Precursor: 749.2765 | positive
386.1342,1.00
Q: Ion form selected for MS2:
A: [2M+Na]+
Q: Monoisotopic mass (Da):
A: 363.1446
Q: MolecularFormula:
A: C20H20F3NO2
Q: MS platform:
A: Bruker timsTOF Pro 2
Q: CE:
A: 20/40/60 eV combined
Q: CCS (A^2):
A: 270.9
